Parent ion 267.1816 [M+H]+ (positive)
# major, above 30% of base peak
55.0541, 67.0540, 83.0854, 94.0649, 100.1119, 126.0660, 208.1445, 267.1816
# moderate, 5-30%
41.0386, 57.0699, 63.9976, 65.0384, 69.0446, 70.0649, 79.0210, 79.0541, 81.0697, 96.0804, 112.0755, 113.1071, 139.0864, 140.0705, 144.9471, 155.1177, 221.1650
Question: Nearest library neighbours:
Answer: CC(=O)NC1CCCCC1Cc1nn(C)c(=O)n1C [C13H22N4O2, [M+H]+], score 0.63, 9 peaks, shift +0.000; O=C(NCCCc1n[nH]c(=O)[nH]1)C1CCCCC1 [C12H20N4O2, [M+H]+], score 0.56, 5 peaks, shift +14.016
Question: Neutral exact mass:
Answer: 266.1743
Question: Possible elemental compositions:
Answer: C13H22N4O2 (+0.2 ppm), C8H23ClN8 (+3.4 ppm), C10H23FN4O3 (-4.1 ppm)
Question: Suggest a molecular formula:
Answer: C13H22N4O2
Question: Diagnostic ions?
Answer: 57.0699 = butyl cation
Question: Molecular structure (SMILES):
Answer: CC(C)CC(O)CNC(=O)Cn1cc(C2CC2)nn1
Question: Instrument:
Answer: Orbitrap ID-X, MSn scans merged into one pseudo-MS2
Question: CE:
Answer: stepped or merged NCE 20/30/40/60
